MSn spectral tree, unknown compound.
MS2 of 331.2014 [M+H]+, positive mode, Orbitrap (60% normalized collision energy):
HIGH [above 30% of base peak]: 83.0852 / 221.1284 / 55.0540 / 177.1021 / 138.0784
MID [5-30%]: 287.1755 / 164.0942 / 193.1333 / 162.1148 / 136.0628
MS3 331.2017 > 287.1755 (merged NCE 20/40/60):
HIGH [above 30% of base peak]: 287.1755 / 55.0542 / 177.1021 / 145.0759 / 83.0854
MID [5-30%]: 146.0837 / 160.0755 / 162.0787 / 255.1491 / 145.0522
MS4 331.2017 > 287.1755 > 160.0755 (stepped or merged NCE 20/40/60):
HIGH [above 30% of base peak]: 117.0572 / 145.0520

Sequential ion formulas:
C19H27N2O3+ -(C2H4O)-> C17H23N2O2+ -(C7H13NO)-> C10H10NO+
{"formula": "C19H26N2O3", "smiles": "COc1cc(NC(=O)C2CCCCC2)ccc1N1CCCCC1=O"}
